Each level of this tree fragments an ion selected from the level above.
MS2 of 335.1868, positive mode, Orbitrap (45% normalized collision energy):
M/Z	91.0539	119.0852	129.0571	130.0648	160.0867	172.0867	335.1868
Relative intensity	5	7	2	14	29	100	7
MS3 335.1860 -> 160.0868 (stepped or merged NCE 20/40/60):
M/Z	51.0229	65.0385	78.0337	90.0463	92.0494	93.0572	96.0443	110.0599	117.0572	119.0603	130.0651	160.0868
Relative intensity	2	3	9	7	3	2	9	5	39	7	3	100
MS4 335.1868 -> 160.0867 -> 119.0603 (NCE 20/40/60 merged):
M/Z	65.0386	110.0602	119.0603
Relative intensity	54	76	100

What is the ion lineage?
C20H23N4O+ -(C11H13NO)-> C9H10N3+ -(C2H3N)-> C7H7N2+
Adduct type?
[M+H]+
Empirical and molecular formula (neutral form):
C20H22N4O
Annotated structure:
CCC(C(=O)NCc1cc(-c2ccccn2)nn1C)c1ccccc1
